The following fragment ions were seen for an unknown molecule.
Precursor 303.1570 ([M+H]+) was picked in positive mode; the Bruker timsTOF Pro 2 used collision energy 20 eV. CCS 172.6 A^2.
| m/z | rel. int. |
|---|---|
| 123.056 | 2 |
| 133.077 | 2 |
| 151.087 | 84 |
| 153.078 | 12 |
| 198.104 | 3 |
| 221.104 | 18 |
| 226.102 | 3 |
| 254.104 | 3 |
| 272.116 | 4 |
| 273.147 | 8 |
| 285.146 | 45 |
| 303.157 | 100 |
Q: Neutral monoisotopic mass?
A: 302.1491
Q: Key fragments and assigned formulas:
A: 285.146 C14H17N6O+, 273.147 C13H17N6O+, 221.104 C10H13N4O2+, 153.078 C6H9N4O+, 151.087 C8H11N2O+
Q: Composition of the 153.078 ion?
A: C6H9N4O+
Q: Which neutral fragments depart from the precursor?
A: H2O (water) to 285.146, CH2O (formaldehyde) to 273.147
Q: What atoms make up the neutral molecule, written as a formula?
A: C14H18N6O2
Q: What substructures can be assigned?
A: amide, pyrazole
Q: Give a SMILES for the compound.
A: C1CC(Nc2ccc(C(=O)NC)nn2)C(c2ccnn2C)O1
Q: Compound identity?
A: N-methyl-6-{[(2S,3S)-2-(1-methyl-1H-pyrazol-5-yl)oxolan-3-yl]amino}pyridazine-3-carboxamide
